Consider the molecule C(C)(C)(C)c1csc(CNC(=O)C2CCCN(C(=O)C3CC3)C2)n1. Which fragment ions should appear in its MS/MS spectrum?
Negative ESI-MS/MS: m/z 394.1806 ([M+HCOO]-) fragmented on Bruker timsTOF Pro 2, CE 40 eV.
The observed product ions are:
349.172 100
348.176 239 C18H26N3O2S-
140.054 999 C7H10NS-
Ion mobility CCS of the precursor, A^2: 204.9
